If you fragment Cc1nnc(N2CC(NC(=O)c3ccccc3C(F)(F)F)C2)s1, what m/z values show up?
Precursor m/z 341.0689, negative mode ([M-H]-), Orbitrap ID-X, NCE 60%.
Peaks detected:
strong (>30%): 145.0262
medium (5-30%): 41.9980 [CNO-] 57.9751
weak (<5%): 94.0404 189.0159
